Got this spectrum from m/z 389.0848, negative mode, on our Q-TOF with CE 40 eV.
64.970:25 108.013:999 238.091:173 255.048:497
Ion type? [M-H]-
Exact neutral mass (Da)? 390.0919
Which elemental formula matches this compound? C15H22N2O6S2
Which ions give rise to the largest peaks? 255.048 C7H15N2O4S2-; 238.091 C12H16NO2S-; 108.013 C2H6NO2S-
Q: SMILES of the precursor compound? Cc1c(C(=O)O)cccc1S(=O)(=O)N1CCCC(S(=O)(=O)N(C)C)C1
